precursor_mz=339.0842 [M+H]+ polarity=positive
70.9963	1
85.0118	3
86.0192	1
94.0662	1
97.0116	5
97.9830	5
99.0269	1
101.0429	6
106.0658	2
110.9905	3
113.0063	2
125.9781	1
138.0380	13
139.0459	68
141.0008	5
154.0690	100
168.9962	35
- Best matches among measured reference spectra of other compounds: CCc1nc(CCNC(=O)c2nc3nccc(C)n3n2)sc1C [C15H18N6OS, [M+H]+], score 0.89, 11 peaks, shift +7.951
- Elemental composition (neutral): C15H18N2O3S2
- SMILES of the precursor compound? CCc1nc(CCNC(=O)c2ccc(C(=O)OC)s2)sc1C
- Instrument: Bruker timsTOF Pro 2
- CE: 60 eV
- CCS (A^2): 181.2
